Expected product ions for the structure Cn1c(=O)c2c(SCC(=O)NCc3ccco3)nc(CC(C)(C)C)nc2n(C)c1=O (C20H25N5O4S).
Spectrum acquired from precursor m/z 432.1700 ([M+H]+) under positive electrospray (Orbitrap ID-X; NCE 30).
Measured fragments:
335.1168: 999 C15H19N4O3S+
81.0329: 357 C5H5O+
279.0544: 352 C11H11N4O3S+
307.1217: 76 C14H19N4O2S+
251.0599: 37 C10H11N4O2S+
335.0699: 34
319.1230: 33 C15H19N4O2S+
